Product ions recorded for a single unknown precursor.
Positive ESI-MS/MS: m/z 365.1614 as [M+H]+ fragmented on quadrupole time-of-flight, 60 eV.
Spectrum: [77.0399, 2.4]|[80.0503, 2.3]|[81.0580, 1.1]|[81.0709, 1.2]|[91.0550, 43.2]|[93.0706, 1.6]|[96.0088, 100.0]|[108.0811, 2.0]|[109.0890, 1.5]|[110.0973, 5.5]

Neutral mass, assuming [M+H]+: 365.1614 - 1.0073 = 364.1541 Da.
For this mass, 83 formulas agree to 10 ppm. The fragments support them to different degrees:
C14H26Cl2N6O -1.1 ppm, 100%
C17H21FN4O4 -1.5 ppm, 100%
C20H20N4O3 +1.6 ppm, 100%
Result: C20H20N4O3 (+1.6 ppm, RDBE 13). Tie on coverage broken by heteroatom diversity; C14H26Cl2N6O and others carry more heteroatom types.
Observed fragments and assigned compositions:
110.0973 C7H12N+, loss of C13H9N3O3
96.0088 C4H2NO2+, loss of C16H19N3O
91.0550 C7H7+, loss of C13H14N4O3; benzyl/tropylium
Cleavage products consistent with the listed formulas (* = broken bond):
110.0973 *N1CC2CCCC2(*)C1
96.0088 *C(=O)c1cocn1
91.0550 *Cc1ccccc1
Confirmed: O=C(c1cocn1)N1CC2CCCC2(c2nc(Cc3ccccc3)no2)C1 (C20H20N4O3).
